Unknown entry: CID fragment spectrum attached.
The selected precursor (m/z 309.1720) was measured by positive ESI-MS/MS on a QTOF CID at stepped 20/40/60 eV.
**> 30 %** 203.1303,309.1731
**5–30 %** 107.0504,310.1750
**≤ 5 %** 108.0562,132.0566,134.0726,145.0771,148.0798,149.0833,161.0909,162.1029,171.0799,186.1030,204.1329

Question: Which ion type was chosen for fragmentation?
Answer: [M+H]+
Question: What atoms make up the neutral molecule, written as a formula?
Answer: C18H20N4O
Question: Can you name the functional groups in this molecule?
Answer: benzene ring; pyrimidine
Question: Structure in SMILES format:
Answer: Cc1nc(N2Cc3ccccc3OC(C)(C)C2)c2cc[nH]c2n1
